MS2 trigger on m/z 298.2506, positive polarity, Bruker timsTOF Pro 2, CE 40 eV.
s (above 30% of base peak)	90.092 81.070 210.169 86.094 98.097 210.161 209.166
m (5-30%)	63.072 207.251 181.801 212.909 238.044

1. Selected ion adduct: [M+H]+
2. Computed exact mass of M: 297.2416
3. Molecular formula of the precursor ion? C16H32N3O2+
4. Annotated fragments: 210.161 C11H20N3O+, 209.166 C12H21N2O+, 98.097 C6H12N+, 90.092 C4H12NO+, 81.070 C6H9+
5. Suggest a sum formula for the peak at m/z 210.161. C11H20N3O+
6. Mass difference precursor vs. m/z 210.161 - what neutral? C5H12O
7. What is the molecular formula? C16H31N3O2
8. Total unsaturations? 3
9. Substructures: alcohol, tertiary amine, urea, piperidine
10. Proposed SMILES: CCC(CO)NC(=O)NC1CCC(N2CCCCC2)CC1
11. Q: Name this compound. 3-(1-hydroxybutan-2-yl)-1-[4-(piperidin-1-yl)cyclohexyl]urea
